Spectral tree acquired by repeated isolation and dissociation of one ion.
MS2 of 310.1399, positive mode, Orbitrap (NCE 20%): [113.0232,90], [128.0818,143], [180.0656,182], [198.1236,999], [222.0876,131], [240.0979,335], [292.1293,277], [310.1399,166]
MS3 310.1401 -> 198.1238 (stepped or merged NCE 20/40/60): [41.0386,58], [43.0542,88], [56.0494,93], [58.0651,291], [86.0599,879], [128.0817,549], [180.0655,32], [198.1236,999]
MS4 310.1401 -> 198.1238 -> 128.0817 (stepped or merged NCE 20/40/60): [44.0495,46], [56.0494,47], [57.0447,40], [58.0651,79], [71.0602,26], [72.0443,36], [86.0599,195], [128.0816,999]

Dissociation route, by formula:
C14H20N3O5+ -(C5H4O3)-> C9H16N3O2+ -(C4H6O)-> C5H10N3O+
Question: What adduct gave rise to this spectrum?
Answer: [M+H]+
Question: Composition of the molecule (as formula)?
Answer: C14H19N3O5
Question: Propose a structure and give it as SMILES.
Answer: CC(C)c1nc(C2CN(C(=O)C3(C(=O)O)CC3)CCO2)no1
